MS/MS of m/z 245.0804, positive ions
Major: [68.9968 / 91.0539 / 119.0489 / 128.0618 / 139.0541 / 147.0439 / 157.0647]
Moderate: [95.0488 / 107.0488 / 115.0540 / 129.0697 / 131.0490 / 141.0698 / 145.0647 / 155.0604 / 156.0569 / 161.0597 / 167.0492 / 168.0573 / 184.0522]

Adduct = [M+H]+
Formula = C14H12O4
Fragments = 184.0522 C12H8O2+; 168.0573 C12H8O+; 167.0492 C12H7O+; 119.0489 C8H7O+; 91.0539 C7H7+
Class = Phenylpropanoids and polyketides > Kavalactones
Smiles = COc1cc(C=Cc2ccc(O)cc2)oc(=O)c1
Name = 6-[2-(4-Hydroxyphenyl)ethenyl]-4-methoxypyran-2-one
Instrument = Orbitrap ID-X
Collision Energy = NCE 60%
